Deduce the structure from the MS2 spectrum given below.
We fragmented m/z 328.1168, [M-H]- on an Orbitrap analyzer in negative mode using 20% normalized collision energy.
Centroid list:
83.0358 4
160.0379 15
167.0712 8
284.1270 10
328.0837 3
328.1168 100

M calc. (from [M-H]-): 328.1168 + 1.0073 = 329.1241 Da
formula_candidates=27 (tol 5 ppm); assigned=C16H18F3NO3; error=+0.6 ppm; rdbe=7
Peak-by-peak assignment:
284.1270 C15H17F3NO-, loss of carbon dioxide (CO2)
167.0712 C9H11O3-, loss of C7H6F3N
160.0379 C7H5F3N-, loss of C9H12O3
It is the C16H18F3NO3 compound drawn as O=C(O)CC1(CC(=O)Nc2ccc(C(F)(F)F)cc2)CCCC1.
Remember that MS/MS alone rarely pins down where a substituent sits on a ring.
